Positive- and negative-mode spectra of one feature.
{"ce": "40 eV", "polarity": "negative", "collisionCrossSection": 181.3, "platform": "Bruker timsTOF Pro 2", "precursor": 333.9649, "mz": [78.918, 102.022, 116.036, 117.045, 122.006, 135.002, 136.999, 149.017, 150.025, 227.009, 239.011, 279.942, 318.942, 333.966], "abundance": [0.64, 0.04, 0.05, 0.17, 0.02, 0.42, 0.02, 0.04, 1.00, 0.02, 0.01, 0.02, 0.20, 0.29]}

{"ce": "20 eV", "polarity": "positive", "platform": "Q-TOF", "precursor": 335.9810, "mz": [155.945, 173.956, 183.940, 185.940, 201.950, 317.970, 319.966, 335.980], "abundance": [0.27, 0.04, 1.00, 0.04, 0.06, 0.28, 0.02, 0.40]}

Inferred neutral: 334.9722 from 333.9649 as [M-H]-, 334.9737 from 335.9810 as [M+H]+
Formula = C13H10BrN3OS
Fragments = from the [M-H]- precursor, 318.942 C12H6BrN3OS-, 150.025 C7H6N2S-, 149.017 C7H5N2S-, 135.002 C6H3N2S-, 78.918 Br-
Smiles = CCc1cc(C#N)c(NC(=O)c2ccc(Br)cn2)s1
